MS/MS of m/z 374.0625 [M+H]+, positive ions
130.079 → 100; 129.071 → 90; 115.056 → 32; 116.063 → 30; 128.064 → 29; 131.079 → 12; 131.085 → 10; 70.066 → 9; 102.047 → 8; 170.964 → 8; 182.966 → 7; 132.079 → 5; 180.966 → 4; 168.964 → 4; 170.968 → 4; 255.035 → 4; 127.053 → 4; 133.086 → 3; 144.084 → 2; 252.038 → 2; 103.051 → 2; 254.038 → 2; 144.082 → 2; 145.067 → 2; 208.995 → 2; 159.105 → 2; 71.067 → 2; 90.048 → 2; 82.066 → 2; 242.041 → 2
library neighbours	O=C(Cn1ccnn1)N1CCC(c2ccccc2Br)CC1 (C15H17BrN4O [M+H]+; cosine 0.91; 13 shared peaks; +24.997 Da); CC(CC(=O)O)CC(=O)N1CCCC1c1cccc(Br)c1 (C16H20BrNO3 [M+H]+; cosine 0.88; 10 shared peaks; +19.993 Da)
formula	C16H16BrN5O
fragments	130.079 C10H10+, 129.071 C10H9+, 128.064 C10H8+, 116.063 C9H8+, 115.056 C9H7+
groups	amide, nitrile, benzene ring, piperidine, aryl bromide
smiles	N#Cc1ncn(CC(=O)N2CCC(c3ccccc3Br)CC2)n1
instrument	Bruker timsTOF Pro 2
collision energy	60 eV
ccs	190.2
